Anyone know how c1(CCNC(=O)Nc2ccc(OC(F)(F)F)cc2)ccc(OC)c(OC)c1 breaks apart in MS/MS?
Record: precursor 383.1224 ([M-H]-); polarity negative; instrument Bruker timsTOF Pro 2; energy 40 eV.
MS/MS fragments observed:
>30% | 84.9908 [CF3O-] / 176.0323
5-30% | 110.0430
<5% | 107.0382 [C6H5NO-]
CCS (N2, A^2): 187.3
